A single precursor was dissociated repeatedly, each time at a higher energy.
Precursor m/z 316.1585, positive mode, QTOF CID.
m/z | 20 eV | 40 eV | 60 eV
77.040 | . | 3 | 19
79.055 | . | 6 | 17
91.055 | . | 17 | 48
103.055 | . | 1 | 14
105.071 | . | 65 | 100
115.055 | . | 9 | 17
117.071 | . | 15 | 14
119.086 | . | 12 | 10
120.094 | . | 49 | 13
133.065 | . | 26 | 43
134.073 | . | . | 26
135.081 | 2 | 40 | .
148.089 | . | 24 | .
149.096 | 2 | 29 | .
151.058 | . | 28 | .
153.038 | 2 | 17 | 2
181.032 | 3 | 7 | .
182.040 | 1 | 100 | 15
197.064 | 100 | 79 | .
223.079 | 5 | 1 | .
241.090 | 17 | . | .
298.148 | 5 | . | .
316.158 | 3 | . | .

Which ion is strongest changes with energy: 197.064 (C10H13O2S+) at the low end, 105.071 (C8H9+) at the high end.
Adduct: [M+H]+
Formula: C15H25NO4S
Smiles: CCOc1cc(C)c(C(C)C)cc1S(=O)(=O)NCC(C)O
